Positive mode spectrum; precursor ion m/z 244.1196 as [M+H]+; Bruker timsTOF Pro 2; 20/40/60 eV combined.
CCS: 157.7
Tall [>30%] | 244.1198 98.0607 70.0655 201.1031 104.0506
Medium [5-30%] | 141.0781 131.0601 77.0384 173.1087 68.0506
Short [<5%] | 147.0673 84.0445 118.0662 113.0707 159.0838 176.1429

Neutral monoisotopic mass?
243.1120
Can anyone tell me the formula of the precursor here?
C12H14N5O+
MS2 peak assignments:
98.0607 C5H8NO+; 77.0384 C6H5+; 70.0655 C4H8N+
Annotation, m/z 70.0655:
C4H8N+
From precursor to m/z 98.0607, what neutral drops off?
C7H6N4
What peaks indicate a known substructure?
77.0384 = phenyl
Formula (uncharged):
C12H13N5O
What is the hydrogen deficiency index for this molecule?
9
What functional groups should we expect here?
amide, benzene ring
Name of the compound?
N-cyclopropyl-2-(5-phenyl-2H-1,2,3,4-tetrazol-2-yl)acetamide
Resolved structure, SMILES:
C1CC1NC(=O)Cn1nnc(-c2ccccc2)n1
